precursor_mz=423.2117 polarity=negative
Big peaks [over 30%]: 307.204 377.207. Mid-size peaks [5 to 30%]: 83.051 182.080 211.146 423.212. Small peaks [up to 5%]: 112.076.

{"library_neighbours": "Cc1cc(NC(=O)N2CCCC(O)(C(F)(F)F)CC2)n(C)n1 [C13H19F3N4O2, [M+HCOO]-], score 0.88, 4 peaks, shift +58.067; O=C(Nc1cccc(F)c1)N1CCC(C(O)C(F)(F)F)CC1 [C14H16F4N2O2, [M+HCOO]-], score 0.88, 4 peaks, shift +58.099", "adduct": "[M+HCOO]-", "candidate_formulas": "C18H29F3N2O3 (+1.2 ppm), C15H30F4N2O4 (-1.8 ppm), C23H35ClS (-3.4 ppm), C12H30F3N6O2P (+4.0 ppm), C15H30N4O7 (+5.4 ppm); 46 CHNOPSFCl formulas within 10 ppm", "formula": "C18H29F3N2O3", "fragments": "377.207 C18H28F3N2O3-; 182.080 C7H11F3NO-; 112.076 C6H10NO-; 83.051 C5H7O-", "neutral_losses": "CH2O2 (formic acid from the adduct) to 377.207", "smiles": "O=C(NC1CCOC2(CCCCC2)C1)N1CCCC(C(O)C(F)(F)F)C1", "instrument": "Bruker timsTOF Pro 2", "collision_energy": "stepped 20/40/60 eV", "ccs": "199.4"}
